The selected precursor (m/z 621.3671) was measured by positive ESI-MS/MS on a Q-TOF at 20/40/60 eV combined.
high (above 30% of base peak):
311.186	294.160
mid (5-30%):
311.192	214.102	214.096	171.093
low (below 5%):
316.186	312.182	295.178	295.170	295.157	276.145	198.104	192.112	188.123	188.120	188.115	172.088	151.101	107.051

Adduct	[2M+H]+
Formula	C18H22N4O
Precursor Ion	C36H45N8O2+
Smiles	NC1CC(C(=O)NCCc2ccnn2-c2ccccc2)C2CC12
